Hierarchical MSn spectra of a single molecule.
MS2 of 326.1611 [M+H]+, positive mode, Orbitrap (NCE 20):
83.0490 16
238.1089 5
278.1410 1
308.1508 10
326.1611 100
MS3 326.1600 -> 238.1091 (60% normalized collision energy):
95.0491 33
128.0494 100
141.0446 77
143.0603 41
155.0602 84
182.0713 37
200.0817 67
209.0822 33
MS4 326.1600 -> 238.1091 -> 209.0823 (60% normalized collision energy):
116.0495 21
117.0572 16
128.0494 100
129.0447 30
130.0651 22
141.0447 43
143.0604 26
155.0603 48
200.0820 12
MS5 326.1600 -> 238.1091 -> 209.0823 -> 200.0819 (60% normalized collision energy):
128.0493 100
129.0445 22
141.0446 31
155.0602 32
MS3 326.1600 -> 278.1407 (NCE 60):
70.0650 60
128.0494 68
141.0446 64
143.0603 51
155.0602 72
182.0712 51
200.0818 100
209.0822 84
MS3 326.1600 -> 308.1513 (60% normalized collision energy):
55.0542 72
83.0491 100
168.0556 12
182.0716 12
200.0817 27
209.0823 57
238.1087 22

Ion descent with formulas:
C17H20N5O2+ -(C4H8O2)-> C13H12N5+ -(CH3N)-> C12H9N4+
C17H20N5O2+ -(CH4O2)-> C16H16N5+
C17H20N5O2+ -(H2O)-> C17H18N5O+
Formula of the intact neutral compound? C17H19N5O2. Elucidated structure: C1OCCC1(O)CNc1nc(C)nc2c1cnn2-c1ccccc1.
